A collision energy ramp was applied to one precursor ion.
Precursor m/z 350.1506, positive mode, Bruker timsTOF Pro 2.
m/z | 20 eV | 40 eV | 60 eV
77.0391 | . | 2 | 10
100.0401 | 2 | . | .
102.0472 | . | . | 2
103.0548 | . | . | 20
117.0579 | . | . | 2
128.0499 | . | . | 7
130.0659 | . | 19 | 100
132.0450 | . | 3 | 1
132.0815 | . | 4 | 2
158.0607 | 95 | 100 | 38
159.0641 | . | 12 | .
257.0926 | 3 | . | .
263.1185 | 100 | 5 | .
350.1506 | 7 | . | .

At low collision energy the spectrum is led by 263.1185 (C17H15N2O+); at high energy, 130.0659 (C9H8N+) takes over.
ADDUCT	[M+H]+
FRAGMENTS	263.1185 C17H15N2O+; 158.0607 C10H8NO+; 130.0659 C9H8N+; 103.0548 C8H7+
FORMULA	C20H19N3O3
SMILES	C1(=O)OCCN1Cc1ccc(NC(=O)c2cccc3c2ccn3C)cc1
